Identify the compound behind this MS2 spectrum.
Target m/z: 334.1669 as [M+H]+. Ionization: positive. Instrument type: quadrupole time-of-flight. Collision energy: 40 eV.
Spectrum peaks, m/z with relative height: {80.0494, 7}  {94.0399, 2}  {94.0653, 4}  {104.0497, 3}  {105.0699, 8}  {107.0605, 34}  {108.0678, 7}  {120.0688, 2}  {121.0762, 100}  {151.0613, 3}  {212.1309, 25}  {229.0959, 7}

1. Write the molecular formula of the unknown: C19H19N5O
2. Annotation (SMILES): Nc1nccnc1C(=O)N(CCc1ccccc1)Cc1ccncc1
3. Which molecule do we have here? 3-amino-N-(2-phenylethyl)-N-[(pyridin-4-yl)methyl]pyrazine-2-carboxamide
